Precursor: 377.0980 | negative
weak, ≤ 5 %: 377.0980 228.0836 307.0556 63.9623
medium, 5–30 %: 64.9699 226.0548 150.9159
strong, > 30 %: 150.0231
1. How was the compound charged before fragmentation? [M-H]-
2. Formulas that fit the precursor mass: C12H19ClN6O6 (-0.5 ppm), C18H19FN2O4S (+0.8 ppm), C13H19F5N2O3S (+4.3 ppm); 74 CHNOPSFCl formulas within 5 ppm
3. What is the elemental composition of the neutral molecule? C18H19FN2O4S
4. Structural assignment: N(C1CCOC1)S(=O)(=O)c1cccc(C(=O)Nc2ccc(F)c(C)c2)c1
5. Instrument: Orbitrap ID-X
6. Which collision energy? NCE 45
